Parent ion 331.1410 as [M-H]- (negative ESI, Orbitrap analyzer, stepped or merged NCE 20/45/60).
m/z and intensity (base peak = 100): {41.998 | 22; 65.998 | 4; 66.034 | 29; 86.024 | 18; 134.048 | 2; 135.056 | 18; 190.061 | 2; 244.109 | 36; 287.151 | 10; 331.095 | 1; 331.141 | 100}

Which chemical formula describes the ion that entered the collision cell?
C16H19N4O4-
Marker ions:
41.998 = cyanate
So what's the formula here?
C16H20N4O4
Inferred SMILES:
O=C(c1cc(=O)[nH]c(C2CC2)n1)N1CCC(N2CCOC2=O)CC1
